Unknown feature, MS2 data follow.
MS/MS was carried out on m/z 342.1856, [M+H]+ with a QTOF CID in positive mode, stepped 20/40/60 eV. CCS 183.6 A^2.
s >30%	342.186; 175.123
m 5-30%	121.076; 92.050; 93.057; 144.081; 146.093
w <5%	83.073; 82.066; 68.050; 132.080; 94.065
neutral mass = 341.1773
precursor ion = C16H28N3O3S+
fragments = 175.123 C11H15N2+; 121.076 C7H9N2+; 92.050 C6H6N+
formula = C16H27N3O3S
rdbe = 5
groups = methoxy; tertiary amine; sulfonamide; pyridine; piperidine
smiles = CCC(COC)S(=O)(=O)NC1CCN(Cc2ccccn2)CC1
